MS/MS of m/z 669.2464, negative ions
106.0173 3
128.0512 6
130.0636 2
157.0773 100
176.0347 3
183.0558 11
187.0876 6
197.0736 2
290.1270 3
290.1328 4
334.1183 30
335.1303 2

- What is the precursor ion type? [2M-H]-
- Top-ranked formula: C19H17N3O3
- Give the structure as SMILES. O=C(Cc1cnn(-c2ccccc2)c1)NCc1cccc(C(=O)O)c1
- Which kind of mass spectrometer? Bruker timsTOF Pro 2
- CE: 60 eV
- CCS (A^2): 244.1
